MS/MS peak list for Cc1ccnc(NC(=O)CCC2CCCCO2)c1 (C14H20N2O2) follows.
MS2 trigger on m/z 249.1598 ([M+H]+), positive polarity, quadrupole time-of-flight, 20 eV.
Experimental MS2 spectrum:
249.1599:44 231.1501:2 141.0913:100 123.0807:36 109.0762:49 99.0810:3 97.0653:10 95.0861:16 85.0289:5 81.0704:11
